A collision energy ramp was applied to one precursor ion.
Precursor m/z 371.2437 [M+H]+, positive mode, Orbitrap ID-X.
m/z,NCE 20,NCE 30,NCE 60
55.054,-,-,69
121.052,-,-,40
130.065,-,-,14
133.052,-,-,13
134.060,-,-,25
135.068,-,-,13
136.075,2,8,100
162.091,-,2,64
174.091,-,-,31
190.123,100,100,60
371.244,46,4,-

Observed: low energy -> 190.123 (C12H16NO+) base peak; high energy -> 136.075 (C8H10NO+) base peak.
Molecular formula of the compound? C21H30N4O2. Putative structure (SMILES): N(C1CCN(c2ccccc2OC)CC1)C1CC(Cn2cccn2)CC1O.
